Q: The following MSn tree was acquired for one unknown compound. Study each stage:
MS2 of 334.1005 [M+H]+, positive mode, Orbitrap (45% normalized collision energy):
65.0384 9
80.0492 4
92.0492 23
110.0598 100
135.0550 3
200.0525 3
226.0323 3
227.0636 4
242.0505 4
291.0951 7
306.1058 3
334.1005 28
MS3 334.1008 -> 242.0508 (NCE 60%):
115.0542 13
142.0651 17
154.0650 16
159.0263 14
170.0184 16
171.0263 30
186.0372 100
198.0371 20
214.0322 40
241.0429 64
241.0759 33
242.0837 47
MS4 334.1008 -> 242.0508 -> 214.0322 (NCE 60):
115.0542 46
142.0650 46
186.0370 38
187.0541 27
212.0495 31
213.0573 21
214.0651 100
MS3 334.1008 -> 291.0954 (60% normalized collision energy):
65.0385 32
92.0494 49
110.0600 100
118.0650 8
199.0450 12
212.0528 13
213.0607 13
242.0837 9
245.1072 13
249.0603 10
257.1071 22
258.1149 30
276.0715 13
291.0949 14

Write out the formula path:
C19H16N3OS+ -(C6H6N)-> C13H10N2OS+ -(CH2N)-> C12H8NOS+
C19H16N3OS+ -(CHNO)-> C18H15N2S+
Anyone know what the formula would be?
C19H15N3OS
Which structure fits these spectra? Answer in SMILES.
Cc1ccc(-c2csc3c(=O)n(Cc4ccccn4)cnc23)cc1
Any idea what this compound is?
7-(4-METHYLPHENYL)-3-[(PYRIDIN-2-YL)METHYL]-3H,4H-THIENO[3,2-D]PYRIMIDIN-4-ONE
